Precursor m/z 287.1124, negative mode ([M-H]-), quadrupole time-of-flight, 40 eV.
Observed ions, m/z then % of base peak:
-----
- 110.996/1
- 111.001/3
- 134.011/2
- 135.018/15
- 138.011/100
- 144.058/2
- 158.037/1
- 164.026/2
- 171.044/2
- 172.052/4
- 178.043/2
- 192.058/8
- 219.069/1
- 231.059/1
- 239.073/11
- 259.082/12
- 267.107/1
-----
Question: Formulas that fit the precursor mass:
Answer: C12H15F3N4O (-0.4 ppm), C12H23F3S2 (+1.2 ppm), C9H16N6O5 (+5.1 ppm); 34 CHNOPSFCl formulas within 10 ppm
Question: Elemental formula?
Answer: C12H15F3N4O
Question: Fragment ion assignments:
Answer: 259.082 C10H10F3N4O-; 192.058 C9H7FN3O-; 172.052 C9H6N3O-; 138.011 C5HFN3O-; 135.018 C4H2F3N2-
Question: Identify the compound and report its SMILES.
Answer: N(C(=O)c1nc[nH]c1C(F)(F)F)C1CCN(C2CC2)C1
